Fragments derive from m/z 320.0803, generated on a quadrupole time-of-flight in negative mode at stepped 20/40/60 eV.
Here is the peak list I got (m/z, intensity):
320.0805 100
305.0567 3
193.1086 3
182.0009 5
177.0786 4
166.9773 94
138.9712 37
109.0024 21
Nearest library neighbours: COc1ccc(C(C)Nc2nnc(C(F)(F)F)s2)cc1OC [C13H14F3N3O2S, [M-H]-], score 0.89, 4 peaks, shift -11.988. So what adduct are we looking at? [M-H]-. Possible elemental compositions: C13H12FN5O4 (+0.8 ppm), C14H16N3O4P (-0.8 ppm), C11H14F3N5OS (+1.4 ppm), C13H21ClNO4P (-6.5 ppm); 65 CHNOPSFCl formulas within 10 ppm. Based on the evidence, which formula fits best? C11H14F3N5OS. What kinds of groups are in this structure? methoxy, pyrazole, trifluoromethyl. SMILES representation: n1c(CC)c(CNc2nnc(C(F)(F)F)s2)c(OC)n1C.
